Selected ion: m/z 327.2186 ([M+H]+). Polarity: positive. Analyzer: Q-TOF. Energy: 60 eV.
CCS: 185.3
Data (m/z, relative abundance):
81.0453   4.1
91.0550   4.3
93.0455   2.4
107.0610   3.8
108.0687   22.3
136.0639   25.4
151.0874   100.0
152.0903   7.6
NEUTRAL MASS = 326.2107
PRECURSOR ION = C19H27N4O+
FRAGMENTS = 151.0874 C8H11N2O+, 136.0639 C7H8N2O+, 108.0687 C6H8N2+, 91.0550 C7H7+, 81.0453 C4H5N2+
DIAGNOSTIC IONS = 91.0550 = benzyl/tropylium
FORMULA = C19H26N4O
RDBE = 9
GROUPS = amide; primary amine; benzene ring; pyrrolidine; pyrazole
NAME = 1-[(3R,4R)-1-[1-methyl-5-(propan-2-yl)-1H-pyrazole-3-carbonyl]-4-phenylpyrrolidin-3-yl]methanamine
SMILES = CC(C)c1cc(C(=O)N2CC(CN)C(c3ccccc3)C2)nn1C
